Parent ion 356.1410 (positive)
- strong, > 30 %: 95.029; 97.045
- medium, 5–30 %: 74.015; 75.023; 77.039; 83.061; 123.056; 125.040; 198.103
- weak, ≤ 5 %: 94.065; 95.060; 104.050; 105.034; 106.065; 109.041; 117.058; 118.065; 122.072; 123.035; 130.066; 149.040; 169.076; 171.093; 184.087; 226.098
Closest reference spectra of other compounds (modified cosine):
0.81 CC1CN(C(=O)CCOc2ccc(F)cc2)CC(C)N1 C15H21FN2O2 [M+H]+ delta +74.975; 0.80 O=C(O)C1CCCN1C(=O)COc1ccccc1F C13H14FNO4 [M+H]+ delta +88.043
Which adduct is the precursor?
[M+H]+
Formula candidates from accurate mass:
C19H18FN3O3 (+1.4 ppm), C14H27ClNO5P (+6.2 ppm), C12H23F2N5OS2 (+7.1 ppm), C9H22ClN9O2S (+8.9 ppm), C11H19F2N5O6 (+9.5 ppm); 72 CHNOPSFCl formulas within 10 ppm
Candidate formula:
C19H18FN3O3
Which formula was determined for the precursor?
C19H19FN3O3+
Candidate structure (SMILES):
Cc1c(NC(=O)COc2ccc(F)cc2)c(=O)n(-c2ccccc2)n1C
Instrument:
Bruker timsTOF Pro 2
Which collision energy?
60 eV
CCS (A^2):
185.9
